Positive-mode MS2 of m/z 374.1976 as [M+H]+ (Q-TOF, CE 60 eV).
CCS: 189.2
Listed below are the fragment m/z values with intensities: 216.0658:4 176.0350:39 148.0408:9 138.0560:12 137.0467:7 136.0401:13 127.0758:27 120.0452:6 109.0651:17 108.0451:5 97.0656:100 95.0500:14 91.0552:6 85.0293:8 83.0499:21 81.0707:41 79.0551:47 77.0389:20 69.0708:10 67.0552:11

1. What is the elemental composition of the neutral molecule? C21H27NO5
2. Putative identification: N-(1,3-dioxaindan-5-yl)-N-cyclohexyl-hexahydro-1H-furo[3,4-c]pyran-1-carboxamide
3. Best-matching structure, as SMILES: O=C(C1OCC2COCCC21)N(c1ccc2c(c1)OCO2)C1CCCCC1
